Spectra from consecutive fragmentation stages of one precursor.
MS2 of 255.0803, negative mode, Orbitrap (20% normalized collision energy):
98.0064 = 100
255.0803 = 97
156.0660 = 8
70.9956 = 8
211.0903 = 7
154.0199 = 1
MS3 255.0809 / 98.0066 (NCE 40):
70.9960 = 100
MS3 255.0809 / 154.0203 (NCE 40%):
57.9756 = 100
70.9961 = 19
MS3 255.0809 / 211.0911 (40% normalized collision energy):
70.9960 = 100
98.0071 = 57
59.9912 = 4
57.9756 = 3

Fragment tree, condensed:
C11H15N2O3S-, minus C7H11NO3 gives C4H4NS-
C11H15N2O3S-, minus C5H9O2 gives C6H6N2OS-
C11H15N2O3S-, minus CO2 gives C10H15N2OS-
Which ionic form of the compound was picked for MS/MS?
[M-H]-
Deduce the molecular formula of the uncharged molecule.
C11H16N2O3S
Deduced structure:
Cc1ncsc1C(=O)NC(C(=O)O)C(C)(C)C
